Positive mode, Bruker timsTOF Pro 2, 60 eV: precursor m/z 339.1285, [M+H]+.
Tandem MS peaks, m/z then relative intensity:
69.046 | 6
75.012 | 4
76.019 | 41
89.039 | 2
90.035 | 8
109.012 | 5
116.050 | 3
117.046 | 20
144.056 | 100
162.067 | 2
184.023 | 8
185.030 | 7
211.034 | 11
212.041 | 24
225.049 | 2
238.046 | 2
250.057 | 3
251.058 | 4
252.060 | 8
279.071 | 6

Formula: C18H18N4OS. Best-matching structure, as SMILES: CC(C)Sc1ccccc1NC(=O)c1cc(-n2cccn2)ccn1. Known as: N-[2-(propan-2-ylsulfanyl)phenyl]-4-(1H-pyrazol-1-yl)pyridine-2-carboxamide.
